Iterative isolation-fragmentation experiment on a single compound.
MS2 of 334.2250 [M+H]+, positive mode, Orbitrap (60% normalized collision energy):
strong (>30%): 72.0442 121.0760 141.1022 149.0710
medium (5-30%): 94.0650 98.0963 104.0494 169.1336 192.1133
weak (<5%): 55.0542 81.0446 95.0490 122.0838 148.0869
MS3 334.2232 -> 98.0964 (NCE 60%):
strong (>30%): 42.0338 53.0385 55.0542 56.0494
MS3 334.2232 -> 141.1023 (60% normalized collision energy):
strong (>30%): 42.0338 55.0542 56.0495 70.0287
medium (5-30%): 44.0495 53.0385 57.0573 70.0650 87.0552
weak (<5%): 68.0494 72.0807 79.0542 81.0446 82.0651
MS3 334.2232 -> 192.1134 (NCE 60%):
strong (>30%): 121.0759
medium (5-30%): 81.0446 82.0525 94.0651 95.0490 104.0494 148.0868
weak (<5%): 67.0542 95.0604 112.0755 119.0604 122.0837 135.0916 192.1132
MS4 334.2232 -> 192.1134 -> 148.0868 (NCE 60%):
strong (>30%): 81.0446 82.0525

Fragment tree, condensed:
C17H28N5O2+ -(C11H16N4O2)-> C6H12N+
C17H28N5O2+ -(C10H15N3O)-> C7H13N2O+
C17H28N5O2+ -(C7H14N2O)-> C10H14N3O+ -(C2H4O)-> C8H10N3+
1. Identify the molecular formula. C17H27N5O2
2. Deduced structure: CN(C)C(=O)N1CCN(C(=O)C2CCn3cncc3C2)C(C)(C)C1
